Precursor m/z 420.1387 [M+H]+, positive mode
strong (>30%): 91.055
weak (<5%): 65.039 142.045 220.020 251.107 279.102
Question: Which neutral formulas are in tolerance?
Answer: C20H22FN3O4S (-0.2 ppm), C23H21N3O3S (+2.5 ppm), C25H22FNO2S (-9.8 ppm); 183 CHNOPSFCl formulas within 10 ppm
Question: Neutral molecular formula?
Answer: C23H21N3O3S
Question: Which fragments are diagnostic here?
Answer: 91.055 = benzyl/tropylium
Question: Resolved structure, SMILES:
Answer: c1cc2c(CSc3nnc(C4CC4)n3Cc3ccccc3)cc(=O)oc2c(C)c1O
Question: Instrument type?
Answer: Bruker timsTOF Pro 2
Question: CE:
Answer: 40 eV
Question: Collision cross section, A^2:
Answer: 193.5
